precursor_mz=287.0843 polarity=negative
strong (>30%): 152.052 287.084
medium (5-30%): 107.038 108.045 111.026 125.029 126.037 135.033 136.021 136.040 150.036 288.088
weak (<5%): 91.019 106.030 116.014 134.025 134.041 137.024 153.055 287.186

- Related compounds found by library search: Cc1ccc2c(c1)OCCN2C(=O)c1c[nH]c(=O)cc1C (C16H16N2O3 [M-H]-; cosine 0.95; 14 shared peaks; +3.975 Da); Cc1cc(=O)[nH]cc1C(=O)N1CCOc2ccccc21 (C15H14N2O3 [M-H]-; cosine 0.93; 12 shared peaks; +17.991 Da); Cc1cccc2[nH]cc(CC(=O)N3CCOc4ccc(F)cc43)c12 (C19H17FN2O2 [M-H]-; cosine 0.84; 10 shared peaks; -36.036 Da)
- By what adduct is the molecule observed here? [M-H]-
- What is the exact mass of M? 288.0910
- Which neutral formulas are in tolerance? C15H13FN2O3 (+1.9 ppm), C10H17ClN6S (-2.8 ppm), C12H17ClF4O (+4.1 ppm), C10H22ClO5P (+7.8 ppm); 47 CHNOPSFCl formulas within 10 ppm
- What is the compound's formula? C15H13FN2O3
- Record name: 5-(7-fluoro-3,4-dihydro-2H-1,4-benzoxazine-4-carbonyl)-4-methyl-1,2-dihydropyridin-2-one
- Resolved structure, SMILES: Cc1cc(=O)[nH]cc1C(=O)N1CCOc2cc(F)ccc21
- Which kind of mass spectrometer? Bruker timsTOF Pro 2
- Which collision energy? 20/40/60 eV combined
- CCS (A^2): 166.1
